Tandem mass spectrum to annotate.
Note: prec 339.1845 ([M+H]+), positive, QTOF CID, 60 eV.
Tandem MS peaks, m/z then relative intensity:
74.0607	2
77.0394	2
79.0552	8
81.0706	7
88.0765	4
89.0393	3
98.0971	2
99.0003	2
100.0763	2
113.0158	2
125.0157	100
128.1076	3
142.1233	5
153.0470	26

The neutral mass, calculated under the [M+H]+ assumption, is 339.1845 - 1.0073 = 338.1772 Da.
Accurate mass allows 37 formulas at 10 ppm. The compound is C18H27ClN2O2 (+3.3 ppm, 6 rings plus double bonds).
Proposed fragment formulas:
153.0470 C9H10Cl+, loss of C9H18N2O2
142.1233 C8H16NO+, loss of C10H12ClNO
125.0157 C7H6Cl+, loss of C11H22N2O2; chlorobenzyl
88.0765 C4H10NO+, loss of C14H18ClNO
81.0706 C6H9+, loss of C12H19ClN2O2
79.0552 C6H7+, loss of C12H21ClN2O2
Parts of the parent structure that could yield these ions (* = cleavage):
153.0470 *C(C)(C)c1cccc(Cl)c1
142.1233 *CC1CCCCN1CCO
88.0765 *CCN(*)CCO
79.0552 *c1cccc(*)c1
Identified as C1CCN(CCO)C(CNC(=O)C(C)(C)c2cccc(Cl)c2)C1 (molecular formula C18H27ClN2O2).
